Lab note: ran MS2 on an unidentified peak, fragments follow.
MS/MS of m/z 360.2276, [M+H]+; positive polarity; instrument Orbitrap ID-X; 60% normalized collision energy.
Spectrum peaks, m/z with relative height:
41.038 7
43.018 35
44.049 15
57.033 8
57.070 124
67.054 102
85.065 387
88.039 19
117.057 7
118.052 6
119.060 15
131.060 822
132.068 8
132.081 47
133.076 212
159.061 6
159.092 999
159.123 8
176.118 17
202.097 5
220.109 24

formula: C20H29N3O3
smiles: CC(Cc1cccc2c1cnn2C1CCCCO1)NC(=O)OC(C)(C)C
